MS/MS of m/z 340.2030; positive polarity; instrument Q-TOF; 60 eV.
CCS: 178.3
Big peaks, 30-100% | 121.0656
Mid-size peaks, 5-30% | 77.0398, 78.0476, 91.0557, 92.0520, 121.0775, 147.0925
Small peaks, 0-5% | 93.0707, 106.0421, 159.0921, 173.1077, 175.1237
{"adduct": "[M+H]+", "formula": "C20H25N3O2", "rdbe": "10", "smiles": "COc1ccc(CNC(=O)C2CCN(c3cc(C)ccn3)CC2)cc1"}
